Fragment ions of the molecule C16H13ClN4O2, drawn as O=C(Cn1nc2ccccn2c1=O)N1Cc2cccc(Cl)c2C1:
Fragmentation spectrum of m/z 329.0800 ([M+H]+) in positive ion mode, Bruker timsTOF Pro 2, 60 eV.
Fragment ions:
{"mz": [152.0267, 148.0512, 139.0312, 120.0556, 120.0323, 117.0579, 92.0377, 78.0345], "y": [14, 17, 8, 6, 18, 29, 17, 100], "label": ["C8H7ClN+", "C7H6N3O+", "C8H8Cl+", "C6H6N3+", "", "C8H7N+", "", ""]}
